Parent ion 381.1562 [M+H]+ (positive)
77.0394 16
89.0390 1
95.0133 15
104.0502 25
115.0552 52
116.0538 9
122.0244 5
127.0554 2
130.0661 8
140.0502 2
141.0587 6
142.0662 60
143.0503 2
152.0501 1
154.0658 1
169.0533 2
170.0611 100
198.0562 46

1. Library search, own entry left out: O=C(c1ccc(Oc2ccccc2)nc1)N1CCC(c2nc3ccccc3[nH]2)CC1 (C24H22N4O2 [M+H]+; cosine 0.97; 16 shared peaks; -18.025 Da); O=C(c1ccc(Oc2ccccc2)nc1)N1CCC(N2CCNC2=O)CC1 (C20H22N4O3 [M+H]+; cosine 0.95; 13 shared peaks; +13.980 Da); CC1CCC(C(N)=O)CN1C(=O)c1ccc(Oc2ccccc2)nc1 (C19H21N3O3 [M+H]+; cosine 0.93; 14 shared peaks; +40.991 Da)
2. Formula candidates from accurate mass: C20H20N4O4 (+1.2 ppm), C9H26Cl2N8O4 (+9.3 ppm), C15H23ClF6N2 (+9.3 ppm), C25H20N2O2 (-9.3 ppm), C16H22FN6O2P (-9.6 ppm); 109 CHNOPSFCl formulas within 10 ppm
3. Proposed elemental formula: C20H20N4O4
4. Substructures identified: amide; methoxy; benzene ring; pyridine; pyrrolidine
5. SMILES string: COC1CC(c2nnc(C)o2)N(C(=O)c2ccc(Oc3ccccc3)nc2)C1
6. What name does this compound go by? 5-[(2R,4R)-4-methoxy-2-(5-methyl-1,3,4-oxadiazol-2-yl)pyrrolidine-1-carbonyl]-2-phenoxypyridine
7. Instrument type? Bruker timsTOF Pro 2
8. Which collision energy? 60 eV
9. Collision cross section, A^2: 192.4
